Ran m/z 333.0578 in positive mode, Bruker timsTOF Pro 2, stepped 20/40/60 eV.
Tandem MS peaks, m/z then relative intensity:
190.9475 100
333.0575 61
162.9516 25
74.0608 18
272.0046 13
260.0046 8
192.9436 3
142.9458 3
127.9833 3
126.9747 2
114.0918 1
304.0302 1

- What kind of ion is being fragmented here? [M+H]+
- Neutral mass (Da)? 332.0495
- Precursor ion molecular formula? C14H16Cl2FN2O2+
- Product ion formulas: 272.0046 C12H9Cl2FNO+, 260.0046 C11H9Cl2FNO+, 190.9475 C7H2Cl2FO+, 162.9516 C6H2Cl2F+, 74.0608 C3H8NO+
- Top-ranked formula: C14H15Cl2FN2O2
- Putative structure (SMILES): O=C(c1cc(F)c(Cl)cc1Cl)N1CCC2(CNCCO2)C1
